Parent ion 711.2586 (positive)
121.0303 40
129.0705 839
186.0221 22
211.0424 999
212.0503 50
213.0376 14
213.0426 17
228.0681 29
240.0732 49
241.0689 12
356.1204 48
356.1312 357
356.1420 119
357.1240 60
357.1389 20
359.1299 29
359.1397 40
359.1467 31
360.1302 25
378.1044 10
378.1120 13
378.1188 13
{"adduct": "[2M+H]+", "formula": "C20H21NO3S", "precursor_ion": "C40H43N2O6S2+", "smiles": "CC(C)S(=O)(=O)c1ccc(C(=O)NC2C3Cc4ccccc4C32)cc1", "instrument": "Bruker timsTOF Pro 2", "collision_energy": "40 eV", "ccs": "279.5"}
